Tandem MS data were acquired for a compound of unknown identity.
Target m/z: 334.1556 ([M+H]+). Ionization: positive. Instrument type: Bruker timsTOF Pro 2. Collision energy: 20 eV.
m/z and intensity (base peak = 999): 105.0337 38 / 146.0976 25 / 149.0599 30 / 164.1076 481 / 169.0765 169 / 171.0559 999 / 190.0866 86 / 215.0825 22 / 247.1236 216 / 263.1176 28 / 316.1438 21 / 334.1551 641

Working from [M+H]+: M = 334.1556 - 1.0073 = 333.1483 Da.
We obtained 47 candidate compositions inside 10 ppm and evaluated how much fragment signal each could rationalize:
C11H21FN7O2P +1.5 ppm, 98%
C17H20FN3O3 -1.6 ppm, 87%
C20H19N3O2 +1.8 ppm, 98%
C13H16FN9O +6.4 ppm, 93%
C17H23N3O2S -8.3 ppm, 86%
Fragment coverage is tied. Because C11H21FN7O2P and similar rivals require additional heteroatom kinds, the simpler C20H19N3O2 is chosen (+1.8 ppm; RDBE 13).
Fragment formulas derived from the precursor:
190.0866 C11H12NO2+, loss of C9H8N2
171.0559 C10H7N2O+, loss of C10H13NO
164.1076 C10H14NO+, loss of C10H6N2O
105.0337 C7H5O+, loss of C13H15N3O
Interpreted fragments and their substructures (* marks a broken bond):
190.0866 *C(=O)N1CCOC(c2ccccc2)C1
171.0559 *C(=O)c1c[nH]nc1-c1ccccc1
164.1076 *N1CCOC(c2ccccc2)C1
105.0337 *OC(*)c1ccccc1
Result: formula C20H19N3O2, SMILES O=C(c1c[nH]nc1-c1ccccc1)N1CCOC(c2ccccc2)C1
